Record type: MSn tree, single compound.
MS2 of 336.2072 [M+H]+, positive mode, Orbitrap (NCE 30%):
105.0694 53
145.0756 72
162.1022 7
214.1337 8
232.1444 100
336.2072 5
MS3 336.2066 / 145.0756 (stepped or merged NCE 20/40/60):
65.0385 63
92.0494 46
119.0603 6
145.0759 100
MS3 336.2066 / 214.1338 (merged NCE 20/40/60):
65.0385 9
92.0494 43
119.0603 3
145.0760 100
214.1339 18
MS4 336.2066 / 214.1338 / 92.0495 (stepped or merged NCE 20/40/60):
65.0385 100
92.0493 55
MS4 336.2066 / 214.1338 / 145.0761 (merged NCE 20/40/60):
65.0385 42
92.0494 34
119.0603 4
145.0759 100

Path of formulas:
C21H26N3O+, minus C12H17NO gives C9H9N2+
C21H26N3O+, minus C8H10O gives C13H16N3+, minus C4H7N gives C9H9N2+
So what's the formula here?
C21H25N3O
Any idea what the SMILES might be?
CC(C)C(=O)NCCc1nc2ccccc2n1C(C)c1ccccc1
